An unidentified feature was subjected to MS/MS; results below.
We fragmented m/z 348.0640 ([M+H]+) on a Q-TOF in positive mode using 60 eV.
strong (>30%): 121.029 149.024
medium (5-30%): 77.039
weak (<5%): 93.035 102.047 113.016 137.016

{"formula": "C17H14ClNO5", "smiles": "O=C(O)CC(NC(=O)c1ccc2c(c1)OCO2)c1cccc(Cl)c1"}
